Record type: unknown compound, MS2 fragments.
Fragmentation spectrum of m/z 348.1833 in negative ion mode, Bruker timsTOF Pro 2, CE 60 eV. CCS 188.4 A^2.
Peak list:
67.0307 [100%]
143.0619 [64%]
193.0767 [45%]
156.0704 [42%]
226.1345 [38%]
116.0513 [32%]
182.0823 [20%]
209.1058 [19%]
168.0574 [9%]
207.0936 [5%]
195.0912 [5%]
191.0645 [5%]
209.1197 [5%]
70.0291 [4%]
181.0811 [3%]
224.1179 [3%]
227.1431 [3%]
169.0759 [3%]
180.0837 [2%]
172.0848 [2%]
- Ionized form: [M-H]-
- Formula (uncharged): C20H23N5O
- Annotated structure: O=C(CCn1cccn1)N1CCCCC1c1nc(-c2ccccc2)c[nH]1
